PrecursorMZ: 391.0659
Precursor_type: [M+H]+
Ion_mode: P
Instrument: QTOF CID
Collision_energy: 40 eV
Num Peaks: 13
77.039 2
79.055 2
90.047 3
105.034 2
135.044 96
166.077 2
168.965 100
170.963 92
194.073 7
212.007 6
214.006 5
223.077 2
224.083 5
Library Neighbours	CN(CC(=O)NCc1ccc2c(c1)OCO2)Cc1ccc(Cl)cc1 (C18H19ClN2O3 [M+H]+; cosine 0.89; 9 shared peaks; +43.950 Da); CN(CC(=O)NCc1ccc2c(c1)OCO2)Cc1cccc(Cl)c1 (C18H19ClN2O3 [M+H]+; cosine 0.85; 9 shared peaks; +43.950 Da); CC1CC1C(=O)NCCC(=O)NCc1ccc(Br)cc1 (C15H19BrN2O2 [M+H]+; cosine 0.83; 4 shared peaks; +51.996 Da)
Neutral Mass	390.0579
Formula	C18H19BrN2O3
Smiles	CN(CC(=O)NCc1ccc2c(c1)OCO2)Cc1ccc(Br)cc1
Name	N-[(1,3-dioxaindan-5-yl)methyl]-2-{[(4-bromophenyl)methyl](methyl)amino}acetamide
